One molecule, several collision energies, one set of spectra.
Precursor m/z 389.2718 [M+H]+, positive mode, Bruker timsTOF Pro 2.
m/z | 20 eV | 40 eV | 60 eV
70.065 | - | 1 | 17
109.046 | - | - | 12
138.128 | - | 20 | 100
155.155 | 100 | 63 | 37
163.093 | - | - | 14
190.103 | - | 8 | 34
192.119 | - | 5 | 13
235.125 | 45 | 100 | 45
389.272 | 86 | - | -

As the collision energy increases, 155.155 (C9H19N2+) gives way to 138.128 (C9H16N+) as the dominant ion.
Fragments: 235.125 C13H16FN2O+; 192.119 C12H15FN+; 190.103 C12H13FN+; 163.093 C11H12F+; 155.155 C9H19N2+; 138.128 C9H16N+; 109.046 C7H6F+; 70.065 C4H8N+
Formula: C22H33FN4O
Smiles: O=C(NCC1CNCCC1c1ccc(F)cc1)N1CCC2(CCNCC2)CC1
